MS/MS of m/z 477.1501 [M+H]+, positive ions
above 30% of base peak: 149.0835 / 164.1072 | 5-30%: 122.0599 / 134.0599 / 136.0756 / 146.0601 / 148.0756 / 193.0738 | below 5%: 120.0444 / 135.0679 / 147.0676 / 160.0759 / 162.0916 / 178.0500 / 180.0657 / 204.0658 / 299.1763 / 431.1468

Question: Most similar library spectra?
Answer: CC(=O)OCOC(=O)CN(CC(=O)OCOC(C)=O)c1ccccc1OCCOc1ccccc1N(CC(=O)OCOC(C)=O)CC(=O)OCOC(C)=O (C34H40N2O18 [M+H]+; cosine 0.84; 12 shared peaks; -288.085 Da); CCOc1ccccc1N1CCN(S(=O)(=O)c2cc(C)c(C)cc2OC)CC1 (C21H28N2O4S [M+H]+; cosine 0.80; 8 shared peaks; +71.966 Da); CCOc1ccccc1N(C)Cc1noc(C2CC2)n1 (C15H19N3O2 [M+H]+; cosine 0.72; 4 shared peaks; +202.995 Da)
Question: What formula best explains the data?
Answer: C22H24N2O10
Question: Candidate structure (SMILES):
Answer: O=C(O)CN(CC(=O)O)c1ccccc1OCCOc1ccccc1N(CC(=O)O)CC(=O)O
Question: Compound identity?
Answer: BAPTA
Question: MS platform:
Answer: Orbitrap ID-X
Question: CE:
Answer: NCE 20/30/60 merged
